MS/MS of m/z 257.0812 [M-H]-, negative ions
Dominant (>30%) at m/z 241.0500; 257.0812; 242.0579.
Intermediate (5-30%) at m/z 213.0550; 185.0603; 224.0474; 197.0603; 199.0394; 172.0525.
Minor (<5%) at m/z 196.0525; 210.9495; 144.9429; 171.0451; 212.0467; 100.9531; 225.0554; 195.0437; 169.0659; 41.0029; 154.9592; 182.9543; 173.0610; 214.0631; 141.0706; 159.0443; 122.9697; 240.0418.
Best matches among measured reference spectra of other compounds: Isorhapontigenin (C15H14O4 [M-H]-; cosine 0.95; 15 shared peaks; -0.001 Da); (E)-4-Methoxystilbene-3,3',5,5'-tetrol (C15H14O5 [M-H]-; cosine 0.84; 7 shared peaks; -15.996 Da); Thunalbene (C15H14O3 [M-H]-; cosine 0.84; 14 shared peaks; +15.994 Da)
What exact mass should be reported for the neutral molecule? 258.0892
Formula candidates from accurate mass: C10H15ClN4O2 (+0.5 ppm), C15H14O4 (-2.8 ppm), C6H16FN4O4P (-3.3 ppm); 13 CHNOPSFCl formulas within 5 ppm
Formula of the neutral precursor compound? C15H14O4
Interpreted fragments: 242.0579 C14H10O4-, 241.0500 C14H9O4-, 224.0474 C14H8O3-, 213.0550 C13H9O3-, 197.0603 C13H9O2-, 196.0525 C13H8O2-
Predicted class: Phenylpropanoids and polyketides / Stilbenes
Classification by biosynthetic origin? Shikimates and Phenylpropanoids / Stilbenoids / Monomeric stilbenes
What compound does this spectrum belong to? Rhapontigenin
Annotated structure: COc1ccc(C=Cc2cc(O)cc(O)c2)cc1O
Which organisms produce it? Rheum rhaponticum, Rheum rhabarbarum, Rheum undulatum and others
Instrument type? Orbitrap ID-X
Collision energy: stepped or merged NCE 20/30/60
